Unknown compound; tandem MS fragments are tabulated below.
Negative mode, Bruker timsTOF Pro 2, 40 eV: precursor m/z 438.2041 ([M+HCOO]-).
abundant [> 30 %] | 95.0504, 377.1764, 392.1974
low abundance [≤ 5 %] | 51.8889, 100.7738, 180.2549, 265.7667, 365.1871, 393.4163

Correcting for [M+HCOO]-, the parent compound comes out at 438.2041 - 44.9982 = 393.2059 Da.
Of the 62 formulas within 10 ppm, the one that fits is C23H27N3O3 (+1.7 ppm, RDBE 12).
Reading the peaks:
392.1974 C23H26N3O3-, loss of formic acid from the adduct (CH2O2)
365.1871 C22H25N2O3-, loss of C2H3NO2
95.0504 C6H7O-, loss of C18H21N3O4
Annotated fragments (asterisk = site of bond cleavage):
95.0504 *c1cc(C)oc1C
All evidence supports C23H27N3O3 with the connectivity CCn1cc(C(=O)N2CCC(NC(=O)c3cc(C)oc3C)CC2)c2ccccc21.
